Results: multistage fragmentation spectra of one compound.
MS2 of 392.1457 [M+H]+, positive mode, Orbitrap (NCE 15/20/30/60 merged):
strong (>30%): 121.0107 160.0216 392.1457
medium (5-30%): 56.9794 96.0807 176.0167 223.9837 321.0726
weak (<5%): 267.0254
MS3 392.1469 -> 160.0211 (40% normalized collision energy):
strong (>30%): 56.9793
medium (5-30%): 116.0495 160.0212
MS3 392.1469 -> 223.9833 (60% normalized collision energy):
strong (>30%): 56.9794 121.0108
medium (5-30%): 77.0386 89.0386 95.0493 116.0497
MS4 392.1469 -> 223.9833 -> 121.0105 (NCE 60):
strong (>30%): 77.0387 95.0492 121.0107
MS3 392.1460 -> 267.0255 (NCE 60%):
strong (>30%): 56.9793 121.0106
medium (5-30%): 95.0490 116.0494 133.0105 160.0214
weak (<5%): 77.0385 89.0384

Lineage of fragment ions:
C19H26N3O2S2+ -(C10H20N2)-> C9H6NO2S2+
C19H26N3O2S2+ -(C8H15N)-> C11H11N2O2S2+
1. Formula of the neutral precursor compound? C19H25N3O2S2
2. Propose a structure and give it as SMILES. O=S(=O)(c1cnc(-c2ccccc2)s1)N1CCCC(N2CCCC2)CC1
